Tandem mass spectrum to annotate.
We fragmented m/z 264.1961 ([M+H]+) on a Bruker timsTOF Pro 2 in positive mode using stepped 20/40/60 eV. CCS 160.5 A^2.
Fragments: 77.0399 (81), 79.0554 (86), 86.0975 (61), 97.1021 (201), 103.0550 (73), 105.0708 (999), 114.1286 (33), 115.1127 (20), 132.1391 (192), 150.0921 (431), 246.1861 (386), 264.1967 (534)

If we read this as [M+H]+, the neutral should be 264.1961 - 1.0073 = 263.1888 Da.
The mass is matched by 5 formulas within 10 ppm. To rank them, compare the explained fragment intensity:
C16H25NO2 +1.1 ppm, 97%
C9H22FN7O +7.0 ppm, 38%
C11H26ClN5 +4.4 ppm, 28%
Formula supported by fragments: C16H25NO2, +1.1 ppm, RDBE 5.
Consistent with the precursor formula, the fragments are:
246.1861 C16H24NO+, loss of water (H2O)
150.0921 C9H12NO+, loss of C7H14O
132.1391 C7H18NO+, loss of C9H8O
105.0708 C8H9+, loss of C8H17NO2
97.1021 C7H13+, loss of C9H13NO2
79.0554 C6H7+, loss of C10H19NO2
77.0399 C6H5+, loss of C10H21NO2; phenyl
Annotated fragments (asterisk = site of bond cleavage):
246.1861 *CCC(NC(=O)Cc1ccccc1C)C(C)(C)C
150.0921 *NC(=O)Cc1ccccc1C
132.1391 *NC(CCO)C(C)(C)C
105.0708 *Cc1ccccc1C
So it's Cc1ccccc1CC(=O)NC(CCO)C(C)(C)C, which fits C16H25NO2.
A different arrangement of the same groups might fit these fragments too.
